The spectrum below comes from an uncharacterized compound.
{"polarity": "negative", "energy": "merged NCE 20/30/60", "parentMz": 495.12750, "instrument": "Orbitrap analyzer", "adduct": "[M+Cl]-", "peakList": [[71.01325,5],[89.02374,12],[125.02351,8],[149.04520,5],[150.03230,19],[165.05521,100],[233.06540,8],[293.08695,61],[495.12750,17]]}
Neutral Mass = 460.1581
Precursor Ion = C20H28ClO12-
Fragments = 293.08695 C11H17O9-, 233.06540 C9H13O7-, 165.05521 C9H9O3-, 150.03230 C8H6O3-, 89.02374 C3H5O3-
Formula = C20H28O12
Rdbe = 7
Class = Organic oxygen compounds > Organooxygen compounds
Np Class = Polyketides / Phloroglucinols / Acyl phloroglucinols
Groups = ketone; alcohol; methoxy; glycoside; benzene ring
Name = Apiopaeonoside
Smiles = c1cc(C(C)=O)c(OC2OC(COC3OCC(O)(CO)C3O)C(O)C(O)C2O)cc1OC
Reported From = Paeonia suffruticosa
